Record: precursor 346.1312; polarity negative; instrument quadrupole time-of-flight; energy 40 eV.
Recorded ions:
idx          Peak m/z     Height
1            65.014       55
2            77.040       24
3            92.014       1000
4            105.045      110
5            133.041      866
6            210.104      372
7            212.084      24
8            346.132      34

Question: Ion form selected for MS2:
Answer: [M-H]-
Question: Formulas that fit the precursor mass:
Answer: C19H17N5O2 (+0.7 ppm), C14H25F4NS2 (+5.8 ppm), C12H22FN7S2 (+6.5 ppm), C16H27ClNO3P (-9.3 ppm); 63 CHNOPSFCl formulas within 10 ppm
Question: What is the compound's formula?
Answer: C19H17N5O2
Question: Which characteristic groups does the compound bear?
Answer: amide, benzene ring, furan, pyrazole
Question: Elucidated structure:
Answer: Cc1cc(C)n(-c2ccc(NC(=O)c3cc(-c4ccco4)[nH]n3)cc2)n1
